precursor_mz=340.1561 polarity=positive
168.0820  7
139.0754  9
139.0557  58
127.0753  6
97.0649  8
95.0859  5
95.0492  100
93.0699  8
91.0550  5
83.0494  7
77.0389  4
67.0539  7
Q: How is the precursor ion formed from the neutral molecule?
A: [M+H]+
Q: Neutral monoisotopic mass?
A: 339.1482
Q: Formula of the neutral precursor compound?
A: C17H22FNO5
Q: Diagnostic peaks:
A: 77.0389 = phenyl
Q: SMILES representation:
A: C(=O)(O)C(CNC(=O)Cc1ccc(OC)c(F)c1)C1CCOCC1
Q: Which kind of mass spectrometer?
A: Bruker timsTOF Pro 2
Q: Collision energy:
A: 40 eV
Q: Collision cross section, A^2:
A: 176.8
